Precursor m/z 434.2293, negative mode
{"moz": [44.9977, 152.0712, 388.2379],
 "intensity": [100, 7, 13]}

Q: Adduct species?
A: [M+HCOO]-
Q: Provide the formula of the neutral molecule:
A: C21H31N3O4
Q: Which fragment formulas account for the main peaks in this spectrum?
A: 152.0712 C8H10NO2-
Q: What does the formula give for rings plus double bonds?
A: 8
Q: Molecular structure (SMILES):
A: COc1cccc(NC(=O)NC2CC3CCC(C2)N3C2CCOCC2)c1OC
Q: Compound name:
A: 1-(2,3-Dimethoxyphenyl)-3-[8-(oxan-4-yl)-8-azabicyclo[3.2.1]octan-3-yl]urea
Q: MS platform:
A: Orbitrap ID-X
Q: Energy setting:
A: 20% (normalized)
